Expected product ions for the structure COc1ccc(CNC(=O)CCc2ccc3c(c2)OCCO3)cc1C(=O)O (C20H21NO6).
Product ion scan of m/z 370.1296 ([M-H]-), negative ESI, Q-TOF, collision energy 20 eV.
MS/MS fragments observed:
strong (>30%): 326.1376 [C19H20NO4-]
medium (5-30%): 206.0842 300.1221 [C17H18NO4-] 332.1091 370.1287 [C20H20NO6-]
weak (<5%): 152.0834 [C9H12O2-] 178.0874 [C10H12NO2-] 220.0985 [C12H14NO3-]
